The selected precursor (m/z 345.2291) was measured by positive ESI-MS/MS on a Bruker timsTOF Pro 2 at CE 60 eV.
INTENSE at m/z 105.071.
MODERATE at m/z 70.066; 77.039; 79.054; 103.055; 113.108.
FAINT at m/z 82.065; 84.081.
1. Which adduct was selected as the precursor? [M+H]+
2. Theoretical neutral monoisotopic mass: 344.2212
3. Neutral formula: C19H28N4O2
4. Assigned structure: COC(C)c1noc(CN2CCCN(C(C)c3ccccc3)CC2)n1
